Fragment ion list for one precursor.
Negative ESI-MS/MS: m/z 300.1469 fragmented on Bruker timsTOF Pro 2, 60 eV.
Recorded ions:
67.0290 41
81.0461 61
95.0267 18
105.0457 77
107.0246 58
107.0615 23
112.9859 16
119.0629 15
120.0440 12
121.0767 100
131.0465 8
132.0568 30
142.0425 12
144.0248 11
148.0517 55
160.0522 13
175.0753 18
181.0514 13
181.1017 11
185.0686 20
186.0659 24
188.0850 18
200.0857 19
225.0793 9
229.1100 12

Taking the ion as [M-H]-, the neutral mass is 300.1469 + 1.0073 = 301.1542 Da.
The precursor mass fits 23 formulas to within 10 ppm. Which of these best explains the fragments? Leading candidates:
C15H19N5O2 +1.0 ppm, 87%
C12H20FN5O3 -2.8 ppm, 87%
C10H20ClN9 +3.8 ppm, 82%
C13H24N3O3P -4.5 ppm, 84%
Equal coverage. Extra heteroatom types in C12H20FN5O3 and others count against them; C15H19N5O2 stands (+1.0 ppm, RDBE 9).
Diagnostic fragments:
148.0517 C7H6N3O-, loss of C8H12N2O
132.0568 C7H6N3-, loss of C8H12N2O2
121.0767 C7H9N2-, loss of C8H9N3O2
107.0246 C5H3N2O-, loss of C10H15N3O
105.0457 C6H5N2-, loss of C9H13N3O2
81.0461 C4H5N2-, loss of C11H13N3O2
67.0290 C3H3N2-, loss of C12H15N3O2
Fragment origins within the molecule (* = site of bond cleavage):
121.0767 *c1cc(C)nnc1CC
107.0246 *COC(*)c1ccn[nH]1
81.0461 *C(*)c1ccn[nH]1
67.0290 *c1ccn[nH]1
Spectrum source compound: CCc1nnc(C)cc1C(=O)NC1CCOC1c1ccn[nH]1, C15H19N5O2.
